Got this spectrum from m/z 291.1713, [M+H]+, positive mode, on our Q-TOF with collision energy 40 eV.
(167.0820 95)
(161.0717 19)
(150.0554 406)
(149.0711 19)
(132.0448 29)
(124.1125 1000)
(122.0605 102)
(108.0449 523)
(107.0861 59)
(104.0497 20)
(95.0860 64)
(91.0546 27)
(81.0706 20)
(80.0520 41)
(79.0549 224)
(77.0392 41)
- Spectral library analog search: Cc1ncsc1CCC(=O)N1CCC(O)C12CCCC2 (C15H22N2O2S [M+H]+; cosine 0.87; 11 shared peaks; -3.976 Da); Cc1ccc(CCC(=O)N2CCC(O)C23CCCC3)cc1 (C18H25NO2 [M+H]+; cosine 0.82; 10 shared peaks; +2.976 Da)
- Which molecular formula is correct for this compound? C16H22N2O3
- Translate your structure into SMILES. O=C(CCc1ccc(=O)[nH]c1)N1CCC(O)C12CCCC2
